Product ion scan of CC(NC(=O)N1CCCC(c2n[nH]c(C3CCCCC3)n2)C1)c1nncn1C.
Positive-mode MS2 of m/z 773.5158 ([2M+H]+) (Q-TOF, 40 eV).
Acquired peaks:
MAJOR (30-100%)	235.1925,387.2618
MODERATE (5-30%)	153.0790,236.2021
MINOR (0-5%)	237.1973,154.0847
